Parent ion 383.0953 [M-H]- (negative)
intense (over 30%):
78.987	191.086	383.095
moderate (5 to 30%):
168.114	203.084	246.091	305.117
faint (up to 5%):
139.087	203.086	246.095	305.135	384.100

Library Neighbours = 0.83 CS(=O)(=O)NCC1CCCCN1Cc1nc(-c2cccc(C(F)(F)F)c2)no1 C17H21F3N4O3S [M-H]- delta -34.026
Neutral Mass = 384.1023
Formula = C16H21ClN4O3S
Groups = tertiary amine, sulfonamide, benzene ring, piperidine, aryl chloride
Smiles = O=S(C)(=O)NCC1CCCCN1Cc1nc(-c2cccc(Cl)c2)no1
Instrument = Bruker timsTOF Pro 2
Collision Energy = 20 eV
Ccs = 197.8
